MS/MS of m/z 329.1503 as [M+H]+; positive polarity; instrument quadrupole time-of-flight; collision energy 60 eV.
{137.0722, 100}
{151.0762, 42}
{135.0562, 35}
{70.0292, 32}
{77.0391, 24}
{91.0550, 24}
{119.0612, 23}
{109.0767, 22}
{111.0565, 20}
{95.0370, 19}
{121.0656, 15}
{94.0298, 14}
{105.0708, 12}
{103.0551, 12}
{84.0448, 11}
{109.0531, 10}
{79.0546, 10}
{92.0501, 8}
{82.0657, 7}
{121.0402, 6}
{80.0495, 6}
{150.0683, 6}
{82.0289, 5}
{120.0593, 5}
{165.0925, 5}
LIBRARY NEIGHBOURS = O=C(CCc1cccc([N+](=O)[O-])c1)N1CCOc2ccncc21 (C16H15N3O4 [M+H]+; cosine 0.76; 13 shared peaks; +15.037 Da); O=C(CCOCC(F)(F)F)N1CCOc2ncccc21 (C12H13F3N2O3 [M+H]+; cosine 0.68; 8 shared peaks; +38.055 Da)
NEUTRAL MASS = 328.1423
FORMULA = C18H20N2O4
PRECURSOR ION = C18H21N2O4+
SMILES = COc1cc(CCC(=O)N2CCOc3ccncc32)cc(OC)c1
